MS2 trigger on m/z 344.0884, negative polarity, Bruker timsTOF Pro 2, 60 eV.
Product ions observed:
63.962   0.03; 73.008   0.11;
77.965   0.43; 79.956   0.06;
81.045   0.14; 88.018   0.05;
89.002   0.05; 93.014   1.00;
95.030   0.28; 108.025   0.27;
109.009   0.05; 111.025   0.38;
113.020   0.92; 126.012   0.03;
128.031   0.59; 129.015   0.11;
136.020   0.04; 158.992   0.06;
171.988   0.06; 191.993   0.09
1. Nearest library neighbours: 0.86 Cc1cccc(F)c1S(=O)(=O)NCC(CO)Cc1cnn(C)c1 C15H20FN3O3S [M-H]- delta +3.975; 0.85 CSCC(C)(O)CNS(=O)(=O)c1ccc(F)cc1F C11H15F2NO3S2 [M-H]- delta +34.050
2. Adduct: [M-H]-
3. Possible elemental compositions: C14H17F2N3O3S (-0.6 ppm), C11H15F4N3O5 (+2.6 ppm), C14H20NO7P (-6.0 ppm), C10H13F2N9OS (+7.2 ppm), C16H15F4NO3 (-9.1 ppm); 84 CHNOPSFCl formulas within 10 ppm
4. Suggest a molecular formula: C14H17F2N3O3S
5. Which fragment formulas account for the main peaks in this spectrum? 158.992 C6H4FO2S-, 113.020 C6H3F2-, 95.030 C6H4F-, 88.018 C6H2N-, 81.045 C4H5N2-, 79.956 O3S-, 77.965 NO2S-, 73.008 C6H-
6. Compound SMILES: n1cc(CC(CO)CNS(=O)(=O)c2cc(F)ccc2F)cn1C
